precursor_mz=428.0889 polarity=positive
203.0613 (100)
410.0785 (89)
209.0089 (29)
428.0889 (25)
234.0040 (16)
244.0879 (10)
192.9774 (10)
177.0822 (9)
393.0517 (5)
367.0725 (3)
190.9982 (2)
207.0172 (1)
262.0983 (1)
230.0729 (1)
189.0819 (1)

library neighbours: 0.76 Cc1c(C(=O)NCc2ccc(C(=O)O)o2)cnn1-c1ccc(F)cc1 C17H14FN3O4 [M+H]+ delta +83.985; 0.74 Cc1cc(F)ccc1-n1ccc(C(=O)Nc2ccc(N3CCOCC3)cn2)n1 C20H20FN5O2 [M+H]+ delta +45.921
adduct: [M+H]+
candidate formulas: C10H18ClF4N7O3S (-0.1 ppm), C12H24ClF2N3O5S2 (+0.5 ppm), C16H18F5N3OS2 (+1.1 ppm), C21H18FN3O2S2 (-1.9 ppm), C18H15Cl2N9 (-2.6 ppm); 132 CHNOPSFCl formulas within 5 ppm
formula: C21H18FN3O2S2
smiles: Cn1nc(-c2ccc(F)cc2)cc1C(=O)NCC(O)c1ccc(-c2cccs2)s1
instrument: Orbitrap ID-X
collision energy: 30% (normalized)
